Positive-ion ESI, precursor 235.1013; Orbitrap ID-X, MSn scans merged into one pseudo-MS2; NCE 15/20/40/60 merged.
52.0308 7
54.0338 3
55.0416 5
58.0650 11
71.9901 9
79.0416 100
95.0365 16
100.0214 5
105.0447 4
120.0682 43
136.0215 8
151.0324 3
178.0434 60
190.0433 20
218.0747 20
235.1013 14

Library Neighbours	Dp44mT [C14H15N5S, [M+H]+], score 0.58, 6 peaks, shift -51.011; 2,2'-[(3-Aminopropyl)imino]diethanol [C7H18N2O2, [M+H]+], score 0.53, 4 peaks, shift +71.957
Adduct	[M+H]+
Neutral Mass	234.0939
Formula	C11H14N4S
Smiles	CC(=NNC(=S)N1CCC1)c1ccccn1
